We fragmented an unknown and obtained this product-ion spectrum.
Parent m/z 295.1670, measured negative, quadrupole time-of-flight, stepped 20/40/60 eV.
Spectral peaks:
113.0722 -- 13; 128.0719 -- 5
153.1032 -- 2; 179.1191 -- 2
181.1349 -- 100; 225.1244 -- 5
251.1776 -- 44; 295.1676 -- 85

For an [M-H]- ion, the uncharged species has mass 295.1670 + 1.0073 = 296.1743 Da.
Mass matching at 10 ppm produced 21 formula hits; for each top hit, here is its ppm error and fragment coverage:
C8H24N8O2S -0.1 ppm, 99%
C15H24N2O4 +2.3 ppm, 100%
C9H25N6O3P +5.7 ppm, 100%
C8H21FN8O3 +7.5 ppm, 74%
C10H22F2N6O2 -10.0 ppm, 70%
Candidate C15H24N2O4 preferred (+2.3 ppm, RDBE 5); candidates such as C9H25N6O3P achieve the same coverage only with more heteroatom kinds.
Annotated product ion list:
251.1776 C14H23N2O2-, loss of carbon dioxide (CO2)
225.1244 C11H17N2O3-, loss of C4H6O
181.1349 C10H17N2O-, loss of C5H6O3
128.0719 C6H10NO2-, loss of C9H13NO2
113.0722 C5H9N2O-, loss of C10H14O3
Everything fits C1CCN(C(=O)C2CCCN2C(=O)CCC)CC1C(=O)O, a C15H24N2O4 molecule.
